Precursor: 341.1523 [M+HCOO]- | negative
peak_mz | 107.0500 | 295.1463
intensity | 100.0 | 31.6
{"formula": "C15H21FN2O3", "neutral_losses": "CH2O2 (formic acid from the adduct) to 295.1463", "name": "4-fluoro-2-(hydroxymethyl)-N-[2-(2-methylphenoxy)ethyl]pyrrolidine-1-carboxamide", "smiles": "Cc1ccccc1OCCNC(=O)N1CC(F)CC1CO", "instrument": "Bruker timsTOF Pro 2", "collision_energy": "20/40/60 eV combined", "ccs": "181.6"}
